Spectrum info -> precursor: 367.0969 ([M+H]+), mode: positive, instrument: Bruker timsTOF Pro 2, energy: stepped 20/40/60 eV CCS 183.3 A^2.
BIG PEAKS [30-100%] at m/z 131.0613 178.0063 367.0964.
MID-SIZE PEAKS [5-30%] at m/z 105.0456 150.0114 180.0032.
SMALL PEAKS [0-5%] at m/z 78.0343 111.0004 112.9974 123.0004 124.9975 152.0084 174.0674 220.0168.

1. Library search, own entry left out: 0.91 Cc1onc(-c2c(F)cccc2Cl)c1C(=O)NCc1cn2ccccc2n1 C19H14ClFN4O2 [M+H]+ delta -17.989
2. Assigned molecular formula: C19H15ClN4O2
3. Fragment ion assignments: 178.0063 C9H5ClNO+, 150.0114 C8H5ClN+, 131.0613 C8H7N2+
4. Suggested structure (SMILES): Cc1onc(-c2ccccc2Cl)c1C(=O)NCc1cn2ccccc2n1
